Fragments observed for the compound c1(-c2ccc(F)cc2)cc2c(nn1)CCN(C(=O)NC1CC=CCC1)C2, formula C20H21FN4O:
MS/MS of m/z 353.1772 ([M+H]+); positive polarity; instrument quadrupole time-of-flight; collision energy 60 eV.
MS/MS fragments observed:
  228.0932 | 848 <C13H11FN3+>
  227.0855 | 999
  226.0777 | 175 <C13H9FN3+>
  202.0889 | 138 <C12H11FN2+>
  201.0826 | 213 <C12H10FN2+>
  187.0668 | 172 <C11H8FN2+>
  133.0455 | 133
  107.0606 | 141 <C6H7N2+>
